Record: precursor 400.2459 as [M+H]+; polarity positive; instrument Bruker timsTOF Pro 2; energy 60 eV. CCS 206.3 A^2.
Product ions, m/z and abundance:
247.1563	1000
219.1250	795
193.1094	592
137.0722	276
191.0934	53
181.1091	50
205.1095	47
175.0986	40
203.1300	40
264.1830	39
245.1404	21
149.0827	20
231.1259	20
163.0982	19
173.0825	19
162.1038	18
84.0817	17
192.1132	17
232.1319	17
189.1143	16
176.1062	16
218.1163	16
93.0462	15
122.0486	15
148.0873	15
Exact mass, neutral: 399.2383
What's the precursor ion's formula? C20H30N7O2+
What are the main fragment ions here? 247.1563 C13H19N4O+; 219.1250 C11H15N4O+; 193.1094 C9H13N4O+
Which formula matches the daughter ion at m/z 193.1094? C9H13N4O+
What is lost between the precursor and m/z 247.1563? C7H11N3O
Q: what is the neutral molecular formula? C20H29N7O2
From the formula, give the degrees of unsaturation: 10
Please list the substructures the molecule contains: amide; aniline nitrogen; piperidine; morpholine; pyrazole; pyrimidine
Proposed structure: CC(C)c1cc(C(=O)NC2CCCN(c3cc(N4CCOCC4)ncn3)C2)n[nH]1
